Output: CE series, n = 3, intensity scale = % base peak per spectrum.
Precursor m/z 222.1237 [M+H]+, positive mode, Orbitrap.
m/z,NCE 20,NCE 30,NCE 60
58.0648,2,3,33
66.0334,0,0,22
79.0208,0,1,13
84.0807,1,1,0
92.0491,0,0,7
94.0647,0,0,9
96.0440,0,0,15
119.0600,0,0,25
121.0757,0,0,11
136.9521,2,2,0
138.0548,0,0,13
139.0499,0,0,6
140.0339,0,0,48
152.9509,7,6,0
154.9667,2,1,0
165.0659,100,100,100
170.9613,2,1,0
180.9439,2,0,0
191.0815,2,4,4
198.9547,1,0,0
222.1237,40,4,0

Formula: C11H15N3O2
Smiles: C1CN(c2cc(C(=O)O)ccn2)CCN1C
